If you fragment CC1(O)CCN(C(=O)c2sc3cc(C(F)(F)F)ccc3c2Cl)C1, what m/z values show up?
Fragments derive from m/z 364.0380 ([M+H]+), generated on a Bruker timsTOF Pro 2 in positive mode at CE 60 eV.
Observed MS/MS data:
+++ (>30%) | 190.988; 234.960; 262.954
++ (5-30%) | 199.991
+ (<5%) | 214.953
Ion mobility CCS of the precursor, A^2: 176.4
